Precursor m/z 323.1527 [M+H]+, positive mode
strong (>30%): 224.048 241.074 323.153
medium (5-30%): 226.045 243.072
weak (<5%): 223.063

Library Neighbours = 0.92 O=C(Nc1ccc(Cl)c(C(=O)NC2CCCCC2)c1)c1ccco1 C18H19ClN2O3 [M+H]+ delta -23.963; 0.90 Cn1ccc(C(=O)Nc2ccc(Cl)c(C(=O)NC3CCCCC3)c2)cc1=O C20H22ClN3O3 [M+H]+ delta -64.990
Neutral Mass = 322.1448
Candidate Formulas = C13H24FN2O4P (-1.1 ppm), C17H23ClN2O2 (+1.9 ppm), C10H19F5N4O2 (+8.1 ppm), C18H26OS2 (+9.1 ppm); 38 CHNOPSFCl formulas within 10 ppm
Formula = C17H23ClN2O2
Rdbe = 7
Smiles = CCCC(=O)Nc1ccc(Cl)c(C(=O)NC2CCCCC2)c1
Instrument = Bruker timsTOF Pro 2
Collision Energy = 20 eV
Ccs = 181.5
